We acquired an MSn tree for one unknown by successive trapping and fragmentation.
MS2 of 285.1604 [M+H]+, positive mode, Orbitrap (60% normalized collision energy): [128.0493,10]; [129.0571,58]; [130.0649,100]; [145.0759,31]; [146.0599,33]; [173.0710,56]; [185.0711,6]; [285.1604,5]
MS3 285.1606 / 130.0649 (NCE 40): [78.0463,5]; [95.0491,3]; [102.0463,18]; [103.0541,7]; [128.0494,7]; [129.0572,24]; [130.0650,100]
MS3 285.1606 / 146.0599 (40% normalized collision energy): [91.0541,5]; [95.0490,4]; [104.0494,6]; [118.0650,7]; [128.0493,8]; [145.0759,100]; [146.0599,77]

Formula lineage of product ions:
C17H21N2O2+, minus C8H13NO2 gives C9H8N+
Formula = C17H20N2O2
Smiles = O=C(NCC1(CO)CCCC1)c1ccnc2ccccc12
